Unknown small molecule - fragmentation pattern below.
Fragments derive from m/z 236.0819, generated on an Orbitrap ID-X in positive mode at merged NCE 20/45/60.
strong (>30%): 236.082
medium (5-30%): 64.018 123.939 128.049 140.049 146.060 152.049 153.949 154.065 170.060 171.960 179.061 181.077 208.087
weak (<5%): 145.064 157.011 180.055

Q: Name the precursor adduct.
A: [M+H-H2O]+
Q: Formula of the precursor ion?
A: C14H10N3O+
Q: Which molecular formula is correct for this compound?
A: C14H11N3O2
Q: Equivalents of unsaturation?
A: 11
Q: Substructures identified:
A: carboxylic acid; benzene ring; pyridine; pyrazole
Q: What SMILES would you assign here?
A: Cn1nc(C(=O)O)c2c(-c3ccccc3)ccnc21
